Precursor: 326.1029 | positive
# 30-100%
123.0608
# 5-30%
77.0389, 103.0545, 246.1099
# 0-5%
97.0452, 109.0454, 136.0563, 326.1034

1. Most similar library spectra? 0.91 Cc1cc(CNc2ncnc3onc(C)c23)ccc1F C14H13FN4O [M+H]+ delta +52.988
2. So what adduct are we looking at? [M+H]+
3. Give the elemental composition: C16H17F2NO2S
4. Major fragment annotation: 246.1099 C15H14F2N+; 123.0608 C8H8F+; 103.0545 C8H7+; 77.0389 C6H5+
5. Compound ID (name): 4-fluoro-N-[(5-fluoro-2-methylphenyl)methyl]-2-(methanesulfonylmethyl)aniline
6. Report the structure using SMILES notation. Cc1ccc(F)cc1CNc1ccc(F)cc1CS(C)(=O)=O
7. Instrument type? Bruker timsTOF Pro 2
8. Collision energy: 20/40/60 eV combined
9. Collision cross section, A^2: 168.7
